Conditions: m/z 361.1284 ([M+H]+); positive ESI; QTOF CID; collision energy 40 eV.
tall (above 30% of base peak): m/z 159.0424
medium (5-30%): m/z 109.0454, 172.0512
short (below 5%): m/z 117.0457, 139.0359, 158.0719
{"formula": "C18H15F3N4O", "groups": "amide; benzene ring; trifluoromethyl", "smiles": "CN(Cc1ccc(C(F)(F)F)cc1)C(=O)c1cnn(-c2ccccc2)n1"}
